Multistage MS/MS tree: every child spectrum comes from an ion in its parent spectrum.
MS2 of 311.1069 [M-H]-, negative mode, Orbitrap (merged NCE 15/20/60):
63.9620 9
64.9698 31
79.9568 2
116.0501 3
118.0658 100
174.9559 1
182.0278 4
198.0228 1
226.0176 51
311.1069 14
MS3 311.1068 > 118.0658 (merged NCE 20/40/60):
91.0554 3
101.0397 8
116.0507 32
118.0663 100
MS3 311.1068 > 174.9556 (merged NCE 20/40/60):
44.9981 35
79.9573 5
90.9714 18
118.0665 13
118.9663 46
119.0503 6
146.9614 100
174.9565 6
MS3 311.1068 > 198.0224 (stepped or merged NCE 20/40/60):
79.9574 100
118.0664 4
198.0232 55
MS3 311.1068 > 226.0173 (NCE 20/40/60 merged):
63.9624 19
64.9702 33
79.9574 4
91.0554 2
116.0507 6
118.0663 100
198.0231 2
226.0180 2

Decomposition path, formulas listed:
C14H19N2O4S- -(C6H11NO4S)-> C8H8N-
C14H19N2O4S- -(C6H11NO)-> C8H8NO3S-
C14H19N2O4S- -(C5H11N)-> C9H8NO4S-
Formula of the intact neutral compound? C14H20N2O4S. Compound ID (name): (2R)-2-{[(2-methylpyrrolidin-1-yl)sulfonyl]amino}-3-phenylpropanoic acid. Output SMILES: CC1CCCN1S(=O)(=O)NC(Cc1ccccc1)C(=O)O.
